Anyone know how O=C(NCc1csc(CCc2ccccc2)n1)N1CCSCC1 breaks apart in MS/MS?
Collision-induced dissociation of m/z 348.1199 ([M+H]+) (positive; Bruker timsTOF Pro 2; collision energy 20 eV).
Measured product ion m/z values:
{"ions": {"104.0532": [9, "C4H10NS+"], "202.0692": [18, "C12H12NS+"], "245.0749": [100, "C13H13N2OS+"], "247.0721": 6, "348.1203": [14, "C17H22N3OS2+"]}}
CCS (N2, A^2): 180.4
